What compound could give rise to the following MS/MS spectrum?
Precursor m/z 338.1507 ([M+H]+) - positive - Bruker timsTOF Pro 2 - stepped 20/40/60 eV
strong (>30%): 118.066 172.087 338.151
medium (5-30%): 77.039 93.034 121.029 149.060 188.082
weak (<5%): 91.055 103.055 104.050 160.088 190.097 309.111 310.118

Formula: C19H19N3O3
Smiles: CCOc1ccc(C(=O)OCc2nnc(-c3ccccc3)n2C)cc1
Name: (4-methyl-5-phenyl-4H-1,2,4-triazol-3-yl)methyl 4-ethoxybenzoate
